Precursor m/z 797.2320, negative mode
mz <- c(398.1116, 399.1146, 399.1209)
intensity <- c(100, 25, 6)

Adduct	[2M-H]-
Formula	C21H16F3N3O2
Instrument	Bruker timsTOF Pro 2
Collision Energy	20 eV
Ccs	273.6
